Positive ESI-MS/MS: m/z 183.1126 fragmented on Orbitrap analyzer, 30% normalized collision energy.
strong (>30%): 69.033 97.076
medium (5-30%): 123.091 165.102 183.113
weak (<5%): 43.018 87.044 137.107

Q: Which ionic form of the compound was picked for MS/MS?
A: [M+H]+
Q: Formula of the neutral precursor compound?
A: C9H14N2O2
Q: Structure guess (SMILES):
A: Cc1cc(C)n(C(C)CC(=O)O)n1
